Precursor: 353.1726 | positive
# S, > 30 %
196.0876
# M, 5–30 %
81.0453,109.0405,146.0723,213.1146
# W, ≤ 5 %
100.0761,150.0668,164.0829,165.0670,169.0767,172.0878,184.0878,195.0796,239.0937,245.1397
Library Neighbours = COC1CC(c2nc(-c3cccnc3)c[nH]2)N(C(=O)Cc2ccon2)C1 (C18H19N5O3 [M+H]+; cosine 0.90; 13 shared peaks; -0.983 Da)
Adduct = [M+H]+
Formula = C18H20N6O2
Smiles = COC1CC(c2nc(-c3cccnc3)c[nH]2)N(C(=O)Cc2ccn[nH]2)C1
Instrument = Bruker timsTOF Pro 2
Collision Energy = 40 eV
Ccs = 178.2
